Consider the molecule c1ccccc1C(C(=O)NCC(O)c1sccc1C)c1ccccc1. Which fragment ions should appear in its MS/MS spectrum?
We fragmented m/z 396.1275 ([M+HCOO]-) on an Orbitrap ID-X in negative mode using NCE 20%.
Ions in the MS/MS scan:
small, below 5%: 41.9980, 84.0085
medium, 5-30%: 252.1021
large, above 30% of base peak: 44.9977, 167.0858, 182.0273, 350.1210
